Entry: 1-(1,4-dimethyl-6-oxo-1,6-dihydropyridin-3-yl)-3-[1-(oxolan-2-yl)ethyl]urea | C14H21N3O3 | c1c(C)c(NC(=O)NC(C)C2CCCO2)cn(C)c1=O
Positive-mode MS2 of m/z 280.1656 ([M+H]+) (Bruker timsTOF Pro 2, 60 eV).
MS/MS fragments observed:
92.050 15
94.066 19
121.040 41
122.048 39
124.064 22
150.043 22
165.067 100
